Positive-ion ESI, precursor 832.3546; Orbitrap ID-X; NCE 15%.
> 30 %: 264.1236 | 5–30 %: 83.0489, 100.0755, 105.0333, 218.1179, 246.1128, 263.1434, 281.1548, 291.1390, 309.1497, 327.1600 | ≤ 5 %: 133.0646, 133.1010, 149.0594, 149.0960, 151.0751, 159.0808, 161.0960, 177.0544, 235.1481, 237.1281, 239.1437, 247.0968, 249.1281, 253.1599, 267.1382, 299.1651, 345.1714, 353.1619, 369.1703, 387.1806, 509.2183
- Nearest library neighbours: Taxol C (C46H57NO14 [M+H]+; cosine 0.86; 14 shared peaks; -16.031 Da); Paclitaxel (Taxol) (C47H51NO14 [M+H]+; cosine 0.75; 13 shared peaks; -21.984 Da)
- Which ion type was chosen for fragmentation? [M+H]+
- Anyone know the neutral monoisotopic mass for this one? 831.3466
- Formula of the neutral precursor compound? C45H53NO14
- Exercise: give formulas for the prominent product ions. 327.1600 C20H23O4+, 309.1497 C20H21O3+, 264.1236 C14H18NO4+, 246.1128 C14H16NO3+, 218.1179 C13H16NO2+, 105.0333 C7H5O+, 100.0755 C5H10NO+, 83.0489 C5H7O+
- What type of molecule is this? Diterpenoids
- Identified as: Cephalomannine
- 2D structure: CC=C(C)C(=O)NC(c1ccccc1)C(O)C(=O)OC1CC2(O)C(OC(=O)c3ccccc3)C3C4(OC(C)=O)COC4CC(O)C3(C)C(=O)C(OC(C)=O)C(=C1C)C2(C)C
- Which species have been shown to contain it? Taxus cuspidata, Taxus baccata, Taxus wallichiana, Taxus brevifolia and others
